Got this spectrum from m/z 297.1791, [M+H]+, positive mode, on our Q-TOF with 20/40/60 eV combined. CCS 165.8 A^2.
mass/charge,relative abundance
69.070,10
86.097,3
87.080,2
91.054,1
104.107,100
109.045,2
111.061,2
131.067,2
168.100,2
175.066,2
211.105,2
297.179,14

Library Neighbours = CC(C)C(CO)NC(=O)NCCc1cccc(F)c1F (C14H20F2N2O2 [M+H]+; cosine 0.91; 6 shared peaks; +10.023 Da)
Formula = C13H23F3N2O2
Fragments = 104.107 C5H14NO+; 69.070 C5H9+
Smiles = CC(C)C(CO)NC(=O)NC(C1CCCC1)C(F)(F)F
